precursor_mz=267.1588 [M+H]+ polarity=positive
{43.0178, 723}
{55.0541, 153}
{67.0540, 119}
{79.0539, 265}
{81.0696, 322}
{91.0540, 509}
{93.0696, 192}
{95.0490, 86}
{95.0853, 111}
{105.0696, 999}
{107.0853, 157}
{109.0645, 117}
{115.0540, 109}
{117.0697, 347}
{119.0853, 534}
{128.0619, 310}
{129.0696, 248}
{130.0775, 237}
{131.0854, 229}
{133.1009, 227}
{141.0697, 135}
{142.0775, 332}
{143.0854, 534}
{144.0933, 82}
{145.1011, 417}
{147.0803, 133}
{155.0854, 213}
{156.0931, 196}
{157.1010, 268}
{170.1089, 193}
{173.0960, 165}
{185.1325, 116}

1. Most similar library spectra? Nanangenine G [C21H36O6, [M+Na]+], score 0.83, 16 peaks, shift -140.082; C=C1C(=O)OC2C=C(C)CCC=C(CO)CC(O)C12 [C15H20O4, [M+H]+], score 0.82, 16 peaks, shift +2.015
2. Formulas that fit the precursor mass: C13H24F2OS (-0.3 ppm), C15H22O4 (-1.1 ppm), C9H23N4O3P (+2.8 ppm); 7 CHNOPSFCl formulas within 5 ppm
3. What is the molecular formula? C15H22O4
4. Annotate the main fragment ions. 143.0854 C11H11+, 119.0853 C9H11+, 105.0696 C8H9+, 91.0540 C7H7+, 43.0178 C2H3O+
5. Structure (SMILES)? CC1=C2CC3C(CCC3(C)O)C(C)(O)CC2OC1=O
6. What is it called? Zedoalactone c
7. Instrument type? Orbitrap ID-X
8. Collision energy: NCE 60%
